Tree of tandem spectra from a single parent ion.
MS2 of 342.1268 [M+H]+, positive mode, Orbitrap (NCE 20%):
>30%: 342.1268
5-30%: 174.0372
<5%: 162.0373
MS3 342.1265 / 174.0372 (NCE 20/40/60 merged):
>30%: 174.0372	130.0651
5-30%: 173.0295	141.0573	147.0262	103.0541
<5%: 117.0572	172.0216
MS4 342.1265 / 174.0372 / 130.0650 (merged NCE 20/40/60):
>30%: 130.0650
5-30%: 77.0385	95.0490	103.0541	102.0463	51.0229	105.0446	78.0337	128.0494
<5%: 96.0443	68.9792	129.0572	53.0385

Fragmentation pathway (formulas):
C18H20N3O2S+, minus C8H12N2O2 gives C10H8NS+, minus CS gives C9H8N+
{"formula": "C18H19N3O2S", "smiles": "Cc1noc(C)c1CCC(=O)NCc1cccnc1-c1cccs1"}
